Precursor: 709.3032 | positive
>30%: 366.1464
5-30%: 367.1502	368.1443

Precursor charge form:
[2M+Na]+
What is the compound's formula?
C15H25N3O4S
What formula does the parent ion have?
C30H50N6NaO8S2+
Unsaturation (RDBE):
5
Instrument:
Bruker timsTOF Pro 2
Which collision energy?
stepped 20/40/60 eV
Collision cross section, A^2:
251.6
